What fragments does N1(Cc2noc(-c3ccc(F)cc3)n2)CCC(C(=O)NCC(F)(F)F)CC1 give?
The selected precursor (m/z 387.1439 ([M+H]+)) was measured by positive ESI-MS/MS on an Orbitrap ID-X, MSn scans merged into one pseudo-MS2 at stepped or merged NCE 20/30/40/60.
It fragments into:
strong (>30%): 223.105 [C9H14F3N2O+]
medium (5-30%): 69.070 [C5H9+] 96.081 [C6H10N+] 106.010 [C3H2F2NO+] 126.016 [C3H3F3NO+] 180.063 [C7H9F3NO+] 194.079 [C8H11F3NO+]
weak (<5%): 41.039 [C3H5+] 55.054 [C4H7+] 56.013 [C2H2NO+] 67.054 [C5H7+] 112.076 [C6H10NO+] 126.052 [C4H7F3N+] 387.144 [C17H19F4N4O2+]
